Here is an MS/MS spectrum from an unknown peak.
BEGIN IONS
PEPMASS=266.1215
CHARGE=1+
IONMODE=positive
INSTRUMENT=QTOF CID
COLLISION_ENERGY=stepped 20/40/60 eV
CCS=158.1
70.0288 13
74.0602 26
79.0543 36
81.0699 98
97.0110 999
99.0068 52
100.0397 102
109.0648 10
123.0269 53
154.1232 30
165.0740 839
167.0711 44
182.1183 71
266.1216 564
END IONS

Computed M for [M+H]+: 266.1215 - 1.0073 = 265.1142
11 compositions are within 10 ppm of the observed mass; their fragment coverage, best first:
C14H19NO2S +2.2 ppm, 96%
C7H16FN7OS +8.0 ppm, 87%
C11H20FNO3S -2.1 ppm, 58%
Of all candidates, C14H19NO2S explains the product ions best (+2.2 ppm, RDBE 6).
Fragments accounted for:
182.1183 C10H16NO2+, loss of C4H4S
165.0740 C10H13S+, loss of C4H7NO2
100.0397 C4H6NO2+, loss of C10H14S
97.0110 C5H5S+, loss of C9H15NO2
81.0699 C6H9+, loss of C8H11NO2S
Possible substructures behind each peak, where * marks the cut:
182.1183 *C1(C(=O)N2CC(O)C2)CCCCC1
165.0740 *C1(c2cccs2)CCCCC1
100.0397 *C(=O)N1CC(O)C1
81.0699 *C1(*)CCCCC1
In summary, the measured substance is O=C(N1CC(O)C1)C1(c2cccs2)CCCCC1, of composition C14H19NO2S.
